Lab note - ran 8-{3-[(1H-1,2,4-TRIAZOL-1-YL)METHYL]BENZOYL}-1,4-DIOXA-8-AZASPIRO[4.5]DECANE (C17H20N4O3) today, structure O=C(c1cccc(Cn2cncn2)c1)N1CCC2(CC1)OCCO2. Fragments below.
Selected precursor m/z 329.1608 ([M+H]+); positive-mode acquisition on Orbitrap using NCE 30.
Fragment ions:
strong (30-100%): 83.049,99.044
medium (5-30%): 186.066,127.075,203.092,119.049
weak (0-5%): 215.093,134.059,329.161,260.127,285.134,45.033
